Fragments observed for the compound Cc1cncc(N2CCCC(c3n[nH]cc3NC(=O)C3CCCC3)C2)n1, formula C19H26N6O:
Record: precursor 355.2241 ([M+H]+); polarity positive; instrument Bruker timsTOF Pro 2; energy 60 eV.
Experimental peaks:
[69.0709, 22] C5H9+
[93.0453, 39] C5H5N2+
[95.0612, 17] C5H7N2+
[96.0561, 20] C4H6N3+
[122.0719, 63] C6H8N3+
[133.0762, 17] C8H9N2+
[148.0876, 18] C8H10N3+
[162.1032, 100] C9H12N3+
